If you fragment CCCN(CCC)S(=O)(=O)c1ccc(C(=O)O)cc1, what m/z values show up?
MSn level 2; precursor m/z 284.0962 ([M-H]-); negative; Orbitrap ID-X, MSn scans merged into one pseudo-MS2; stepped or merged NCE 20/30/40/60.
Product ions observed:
- Big peaks, over 30%: 198.0586 [C9H12NO2S-], 141.0011 [C6H5O2S-], 63.9622 [O2S-], 139.9934 [C6H4O2S-], 64.9700 [HO2S-], 284.0952 [C13H18NO4S-], 164.0745 [C6H14NO2S-]
- Mid-size peaks, 5 to 30%: 134.0972
